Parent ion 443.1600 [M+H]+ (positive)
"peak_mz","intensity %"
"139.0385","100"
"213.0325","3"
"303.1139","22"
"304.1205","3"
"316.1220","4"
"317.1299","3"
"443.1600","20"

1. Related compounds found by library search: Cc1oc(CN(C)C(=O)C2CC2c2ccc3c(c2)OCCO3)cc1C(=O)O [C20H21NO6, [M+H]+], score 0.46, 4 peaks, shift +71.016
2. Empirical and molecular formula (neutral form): C23H23FN2O6
3. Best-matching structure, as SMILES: COC(=O)c1ccc(COc2coc(CN3CCN(c4ccccc4F)CC3)cc2=O)o1
4. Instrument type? Orbitrap ID-X
5. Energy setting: NCE 20%
